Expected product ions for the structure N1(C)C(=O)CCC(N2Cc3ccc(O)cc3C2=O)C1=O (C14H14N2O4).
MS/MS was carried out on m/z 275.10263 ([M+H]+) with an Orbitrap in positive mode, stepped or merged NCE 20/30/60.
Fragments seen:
| m/z | intensidad |
| :-: | :-: |
| 98.05976 | 100 |
| 150.05469 | 26 |
| 188.07064 | 12 |
| 70.06511 | 8 |
| 275.10296 | 6 |
| 247.10757 | 3 |
| 160.07567 | 3 |
